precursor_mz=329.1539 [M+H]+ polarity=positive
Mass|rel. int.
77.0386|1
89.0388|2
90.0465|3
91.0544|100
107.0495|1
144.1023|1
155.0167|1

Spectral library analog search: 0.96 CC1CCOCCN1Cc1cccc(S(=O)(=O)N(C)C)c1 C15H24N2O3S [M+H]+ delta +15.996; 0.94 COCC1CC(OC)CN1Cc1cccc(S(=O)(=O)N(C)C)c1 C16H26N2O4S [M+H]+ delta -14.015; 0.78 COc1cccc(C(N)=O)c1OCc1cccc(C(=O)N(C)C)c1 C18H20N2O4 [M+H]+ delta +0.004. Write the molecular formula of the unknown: C15H24N2O4S. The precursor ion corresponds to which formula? C15H25N2O4S+. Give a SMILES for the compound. COC1CC(CO)N(Cc2cccc(S(=O)(=O)N(C)C)c2)C1. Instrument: Bruker timsTOF Pro 2. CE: 60 eV. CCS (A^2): 175.7.
